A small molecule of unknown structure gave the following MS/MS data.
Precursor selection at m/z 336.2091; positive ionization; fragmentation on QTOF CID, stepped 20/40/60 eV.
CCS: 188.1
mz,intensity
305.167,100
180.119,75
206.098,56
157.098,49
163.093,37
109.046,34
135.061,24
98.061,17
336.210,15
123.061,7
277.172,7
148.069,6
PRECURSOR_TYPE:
[M+H]+
Which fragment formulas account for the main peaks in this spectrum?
305.167 C17H22FN2O2+; 206.098 C12H13FNO+; 180.119 C11H15FN+; 163.093 C11H12F+; 157.098 C7H13N2O2+; 135.061 C9H8F+; 109.046 C7H6F+; 98.061 C5H8NO+
What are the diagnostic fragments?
109.046 = fluorobenzyl
MolecularFormula:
C18H26FN3O2
rdbe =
7
List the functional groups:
amide; urea; benzene ring; piperidine; aryl fluoride
Give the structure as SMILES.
CNC(=O)C(C)(C)CNC(=O)N1CCC(c2cccc(F)c2)CC1
